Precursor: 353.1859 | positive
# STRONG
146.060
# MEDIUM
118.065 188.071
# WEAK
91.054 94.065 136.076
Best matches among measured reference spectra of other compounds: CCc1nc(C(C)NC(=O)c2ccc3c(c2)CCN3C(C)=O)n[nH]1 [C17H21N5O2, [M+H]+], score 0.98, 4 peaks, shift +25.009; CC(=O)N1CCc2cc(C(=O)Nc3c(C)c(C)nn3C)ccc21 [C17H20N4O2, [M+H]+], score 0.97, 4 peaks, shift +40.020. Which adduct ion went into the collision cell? [M+H]+. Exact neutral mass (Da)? 352.1787. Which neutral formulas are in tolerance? C21H24N2O3 (-0.2 ppm), C13H25F5N2O3 (+0.3 ppm), C14H24N8OS (-2.1 ppm), C15H30Cl2N4O (-3.0 ppm); 23 CHNOPSFCl formulas within 5 ppm. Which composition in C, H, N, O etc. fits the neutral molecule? C21H24N2O3. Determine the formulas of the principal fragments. 188.071 C11H10NO2+; 146.060 C9H8NO+; 118.065 C8H8N+. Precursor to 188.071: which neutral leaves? C10H15NO. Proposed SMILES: CC(=O)N1CCc2cc(C(=O)NCC(O)c3cc(C)cc(C)c3)ccc21. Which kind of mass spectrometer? Orbitrap ID-X. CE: NCE 60.
